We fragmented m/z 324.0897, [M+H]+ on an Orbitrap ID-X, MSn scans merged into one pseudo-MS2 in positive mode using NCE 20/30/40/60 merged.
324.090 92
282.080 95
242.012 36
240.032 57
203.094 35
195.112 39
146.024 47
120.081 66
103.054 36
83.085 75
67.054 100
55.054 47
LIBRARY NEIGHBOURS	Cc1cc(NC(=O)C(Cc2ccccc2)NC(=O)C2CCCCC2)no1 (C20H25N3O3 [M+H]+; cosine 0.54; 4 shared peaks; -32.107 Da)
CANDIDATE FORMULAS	C15H17NO5S (-1.0 ppm), C10H18ClN5O3S (+1.7 ppm), C16H18FNOS2 (+3.2 ppm), C12H18FNO6S (-4.5 ppm); 30 CHNOPSFCl formulas within 5 ppm
FORMULA	C15H17NO5S
SMILES	CS(=O)(=O)c1cc(NC(=O)CC2C=CCC2)cc(C(=O)O)c1
